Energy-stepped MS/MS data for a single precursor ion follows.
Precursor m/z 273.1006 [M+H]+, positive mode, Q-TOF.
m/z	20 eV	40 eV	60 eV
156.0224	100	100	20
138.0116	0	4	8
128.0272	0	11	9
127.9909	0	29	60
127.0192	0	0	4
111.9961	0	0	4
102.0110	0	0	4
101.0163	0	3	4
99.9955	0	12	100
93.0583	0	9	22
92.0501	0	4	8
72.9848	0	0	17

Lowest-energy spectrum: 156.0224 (C7H7ClNO+) on top. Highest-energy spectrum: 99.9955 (C4H3ClN+) on top.
{"fragments": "156.0224 C7H7ClNO+; 128.0272 C6H7ClN+; 127.9909 C5H3ClNO+; 99.9955 C4H3ClN+; 93.0583 C6H7N+", "formula": "C12H17ClN2O3", "smiles": "CCn1cc(Cl)cc1C(=O)NC(C(=O)O)C(C)C"}
